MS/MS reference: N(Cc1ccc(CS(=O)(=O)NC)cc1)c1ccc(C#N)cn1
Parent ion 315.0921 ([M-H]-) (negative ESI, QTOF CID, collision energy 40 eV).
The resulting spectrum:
- Major: 220.0887 [C14H10N3-]; 118.0408 [C6H4N3-]; 116.0253 [C6H2N3-]; 93.9973 [CH4NO2S-]
- Moderate: 92.9891 [CH3NO2S-]; 91.0300 [C5H3N2-]; 64.9713 [HO2S-]; 63.9637 [O2S-]
- Minor: 222.1033 [C14H12N3-]; 132.0836; 117.0332
CCS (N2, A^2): 177.9
